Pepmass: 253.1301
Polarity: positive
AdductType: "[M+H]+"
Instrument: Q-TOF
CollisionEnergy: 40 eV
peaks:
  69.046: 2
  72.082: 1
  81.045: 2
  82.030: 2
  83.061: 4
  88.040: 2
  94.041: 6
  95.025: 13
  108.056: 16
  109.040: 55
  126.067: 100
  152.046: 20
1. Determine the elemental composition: C11H16N4O3
2. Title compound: 3-cyclopropyl-3-(2-hydroxyethyl)-1-(2-methoxypyrimidin-4-yl)urea
3. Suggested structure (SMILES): COc1nccc(NC(=O)N(CCO)C2CC2)n1
